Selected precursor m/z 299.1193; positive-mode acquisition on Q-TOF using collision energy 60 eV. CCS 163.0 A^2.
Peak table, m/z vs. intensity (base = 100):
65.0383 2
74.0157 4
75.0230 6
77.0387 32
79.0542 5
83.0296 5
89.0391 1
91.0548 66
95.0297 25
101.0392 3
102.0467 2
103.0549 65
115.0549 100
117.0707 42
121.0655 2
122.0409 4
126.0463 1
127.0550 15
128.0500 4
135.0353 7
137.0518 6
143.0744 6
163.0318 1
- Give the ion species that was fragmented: [M+H]+
- Theoretical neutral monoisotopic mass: 298.1118
- Elemental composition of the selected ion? C17H16FN2O2+
- Annotation, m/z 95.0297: C6H4F+
- Neutral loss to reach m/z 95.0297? C11H12N2O2
- Are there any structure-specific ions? 91.0548 = benzyl/tropylium, 77.0387 = phenyl
- Which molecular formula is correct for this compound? C17H15FN2O2
- Can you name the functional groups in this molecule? alcohol; benzene ring; aryl fluoride
- In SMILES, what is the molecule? OC(Cc1ccccc1)Cc1nc(-c2ccc(F)cc2)no1
- What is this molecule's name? 1-[3-(4-fluorophenyl)-1,2,4-oxadiazol-5-yl]-3-phenylpropan-2-ol
